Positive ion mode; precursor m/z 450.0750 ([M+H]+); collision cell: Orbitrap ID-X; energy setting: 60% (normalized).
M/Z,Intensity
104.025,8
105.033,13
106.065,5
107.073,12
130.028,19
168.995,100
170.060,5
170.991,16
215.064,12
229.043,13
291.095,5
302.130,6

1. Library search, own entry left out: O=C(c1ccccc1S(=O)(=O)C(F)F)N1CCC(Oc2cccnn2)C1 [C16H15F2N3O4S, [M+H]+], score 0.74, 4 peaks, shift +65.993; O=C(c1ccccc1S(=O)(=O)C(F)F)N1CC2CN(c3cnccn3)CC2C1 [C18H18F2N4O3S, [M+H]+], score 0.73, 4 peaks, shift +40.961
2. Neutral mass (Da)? 449.0679
3. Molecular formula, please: C20H17F2N3O3S2
4. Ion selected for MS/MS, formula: C20H18F2N3O3S2+
5. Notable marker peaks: 105.033 = benzoyl
6. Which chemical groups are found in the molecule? amide, sulfone, thioether, benzene ring, pyrazole
7. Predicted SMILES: Cc1ccc(-n2nc3c(c2NC(=O)c2ccccc2S(=O)(=O)C(F)F)CSC3)cc1
